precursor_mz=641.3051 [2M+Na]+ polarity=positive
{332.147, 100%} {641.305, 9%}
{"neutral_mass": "309.1576", "formula": "C16H23NO5", "instrument": "Bruker timsTOF Pro 2", "collision_energy": "20 eV", "ccs": "244.2"}
